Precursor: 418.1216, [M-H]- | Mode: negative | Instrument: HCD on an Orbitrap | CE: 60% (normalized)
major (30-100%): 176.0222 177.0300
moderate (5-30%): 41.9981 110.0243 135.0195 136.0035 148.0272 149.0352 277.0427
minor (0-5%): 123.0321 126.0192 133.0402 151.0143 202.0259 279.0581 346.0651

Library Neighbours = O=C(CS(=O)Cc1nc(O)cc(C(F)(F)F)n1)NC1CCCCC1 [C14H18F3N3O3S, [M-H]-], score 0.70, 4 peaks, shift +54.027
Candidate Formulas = C20H19F2N3O5 (-1.0 ppm), C19H25F3NO2PS (-1.7 ppm), C14H24ClF2N3O7 (+4.3 ppm), C26H17N3O3 (+4.5 ppm), C18H24F2NO6P (-4.9 ppm); 95 CHNOPSFCl formulas within 5 ppm
Formula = C20H19F2N3O5
Precursor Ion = C20H18F2N3O5-
Diagnostic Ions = 41.9981 = cyanate
Rdbe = 12
Groups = amide, lactam, benzene ring, pyridine, aryl fluoride
Name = Dolutegravir
Smiles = CC1CCOC2Cn3cc(C(=O)NCc4ccc(F)cc4F)c(=O)c(O)c3C(=O)N12
